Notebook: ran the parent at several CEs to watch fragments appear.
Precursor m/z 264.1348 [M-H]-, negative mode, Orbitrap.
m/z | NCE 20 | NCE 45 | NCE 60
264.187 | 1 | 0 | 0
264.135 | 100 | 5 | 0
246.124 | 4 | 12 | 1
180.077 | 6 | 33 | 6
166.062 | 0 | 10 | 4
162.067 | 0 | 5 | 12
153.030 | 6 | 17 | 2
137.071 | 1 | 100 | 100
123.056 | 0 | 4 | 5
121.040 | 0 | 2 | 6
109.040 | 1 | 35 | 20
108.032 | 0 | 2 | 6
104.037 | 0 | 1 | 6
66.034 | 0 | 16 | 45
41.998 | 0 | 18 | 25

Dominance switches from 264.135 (C13H18N3O3-) to 137.071 (C7H9N2O-) across the collision energy range.
fragments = 246.124 C13H16N3O2-, 180.077 C8H10N3O2-, 162.067 C8H8N3O-, 137.071 C7H9N2O-, 109.040 C5H5N2O-, 66.034 C4H4N-, 41.998 CNO-
formula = C13H19N3O3
smiles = CN(CC1(O)CCCC1)C(=O)c1cc(C(N)=O)c[nH]1
